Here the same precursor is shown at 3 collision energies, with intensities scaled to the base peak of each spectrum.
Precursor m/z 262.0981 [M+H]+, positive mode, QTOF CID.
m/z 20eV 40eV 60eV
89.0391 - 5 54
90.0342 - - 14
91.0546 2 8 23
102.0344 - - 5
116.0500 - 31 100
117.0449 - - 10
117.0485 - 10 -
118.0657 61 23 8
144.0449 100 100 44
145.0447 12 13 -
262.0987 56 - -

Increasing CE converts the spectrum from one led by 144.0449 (C9H6NO+) to one led by 116.0500 (C8H6N+).
Annotate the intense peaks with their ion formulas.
144.0449 C9H6NO+, 118.0657 C8H8N+, 117.0449 C7H5N2+, 116.0500 C8H6N+, 90.0342 C6H4N+
Predicted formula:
C16H11N3O
Structure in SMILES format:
N#Cc1ccccc1NC(=O)c1c[nH]c2ccccc12
